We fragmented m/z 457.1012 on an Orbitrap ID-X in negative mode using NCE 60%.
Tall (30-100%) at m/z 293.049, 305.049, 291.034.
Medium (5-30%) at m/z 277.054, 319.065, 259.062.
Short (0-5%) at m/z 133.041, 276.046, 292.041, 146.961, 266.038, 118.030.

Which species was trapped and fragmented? [M-H]-. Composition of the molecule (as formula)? C21H22N4O4S2. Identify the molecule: RIP2 kinase inhibitor 1. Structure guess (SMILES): CC(C)(C)S(=O)(=O)c1cc2c(Nc3ccc4scnc4c3)ncnc2cc1OCCO.
